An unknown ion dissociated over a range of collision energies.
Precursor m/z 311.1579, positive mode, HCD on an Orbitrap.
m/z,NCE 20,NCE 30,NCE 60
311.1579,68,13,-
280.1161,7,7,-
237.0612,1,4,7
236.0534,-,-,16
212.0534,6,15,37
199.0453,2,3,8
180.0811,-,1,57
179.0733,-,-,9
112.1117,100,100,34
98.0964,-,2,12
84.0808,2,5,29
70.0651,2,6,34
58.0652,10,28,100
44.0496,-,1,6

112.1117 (C7H14N+) is most intense at low collision energy but is overtaken by 58.0652 (C3H8N+) at high collision energy.
Adduct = [M+H]+
Fragments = 236.0534 C15H10NS+; 212.0534 C13H10NS+; 180.0811 C13H10N+; 112.1117 C7H14N+; 98.0964 C6H12N+; 84.0808 C5H10N+; 70.0651 C4H8N+; 58.0652 C3H8N+
Formula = C19H22N2S
Smiles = CN1CCCC(CN2c3ccccc3Sc3ccccc32)C1
Name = Pecazine
